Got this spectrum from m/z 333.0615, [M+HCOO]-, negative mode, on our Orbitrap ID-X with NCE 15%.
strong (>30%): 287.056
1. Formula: C15H12O6
2. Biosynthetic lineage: Shikimates and Phenylpropanoids; Flavonoids
3. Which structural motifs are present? ketone, phenol, benzene ring
4. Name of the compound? Isookanin
5. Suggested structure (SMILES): O=C1CC(c2ccc(O)c(O)c2)Oc2c1ccc(O)c2O
6. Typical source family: Fabaceae
